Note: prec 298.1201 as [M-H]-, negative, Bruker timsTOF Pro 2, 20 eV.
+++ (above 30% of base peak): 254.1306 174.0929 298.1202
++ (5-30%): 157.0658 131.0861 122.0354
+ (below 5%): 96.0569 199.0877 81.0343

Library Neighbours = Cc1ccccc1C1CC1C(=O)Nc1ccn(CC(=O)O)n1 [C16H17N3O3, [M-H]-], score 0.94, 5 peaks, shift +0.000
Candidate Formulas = C16H17N3O3 (+1.3 ppm), C11H23FNO5P (-8.1 ppm), C12H23ClFNO4 (-8.7 ppm); 32 CHNOPSFCl formulas within 10 ppm
Formula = C16H17N3O3
Fragments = 254.1306 C15H16N3O-, 174.0929 C11H12NO-, 157.0658 C11H9O-, 131.0861 C10H11-, 122.0354 C5H4N3O-, 96.0569 C4H6N3-
Neutral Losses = CO2 (carbon dioxide) to 254.1306
Smiles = c1cn(CC(=O)O)nc1NC(=O)C1(c2ccccc2C)CC1
